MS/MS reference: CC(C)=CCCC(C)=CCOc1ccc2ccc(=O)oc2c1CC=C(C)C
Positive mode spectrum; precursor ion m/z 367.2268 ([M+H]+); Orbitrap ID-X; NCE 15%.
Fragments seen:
big peaks [over 30%]: 231.102 [C14H15O3+] | mid-size peaks [5 to 30%]: 175.039 [C10H7O3+]
